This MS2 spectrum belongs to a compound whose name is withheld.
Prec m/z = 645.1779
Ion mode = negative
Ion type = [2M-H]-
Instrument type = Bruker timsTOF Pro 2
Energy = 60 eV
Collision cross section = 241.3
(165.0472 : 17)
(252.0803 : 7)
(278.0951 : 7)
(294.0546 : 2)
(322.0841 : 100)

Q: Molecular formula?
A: C16H18ClNO4
Q: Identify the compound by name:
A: 4-[1-(4-chlorophenyl)cyclobutanecarbonyl]morpholine-2-carboxylic acid
Q: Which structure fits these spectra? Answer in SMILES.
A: O=C(O)C1CN(C(=O)C2(c3ccc(Cl)cc3)CCC2)CCO1
